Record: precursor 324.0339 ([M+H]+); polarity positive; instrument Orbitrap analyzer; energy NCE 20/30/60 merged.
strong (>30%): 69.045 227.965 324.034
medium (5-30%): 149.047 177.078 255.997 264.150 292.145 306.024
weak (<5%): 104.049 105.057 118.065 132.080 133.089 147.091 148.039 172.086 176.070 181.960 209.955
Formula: C13H14BrN3O2
Smiles: O=C(O)c1cc(Br)cc(NCCCn2ccnc2)c1
